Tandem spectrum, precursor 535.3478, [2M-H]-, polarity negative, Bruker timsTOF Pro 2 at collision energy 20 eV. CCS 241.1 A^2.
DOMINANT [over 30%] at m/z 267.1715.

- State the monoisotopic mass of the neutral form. 268.1787
- Candidate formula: C14H24N2O3
